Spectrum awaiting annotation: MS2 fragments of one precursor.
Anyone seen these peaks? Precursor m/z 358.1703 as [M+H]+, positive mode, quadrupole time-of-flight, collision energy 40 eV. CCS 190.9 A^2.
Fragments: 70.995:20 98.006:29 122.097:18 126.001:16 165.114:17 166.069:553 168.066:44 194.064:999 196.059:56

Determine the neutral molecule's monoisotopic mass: 357.1623. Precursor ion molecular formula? C18H24N5OS+. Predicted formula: C18H23N5OS. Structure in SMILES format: Cc1nc(C2CCCC2)sc1C(=O)N1CCN(c2cccnn2)CC1.
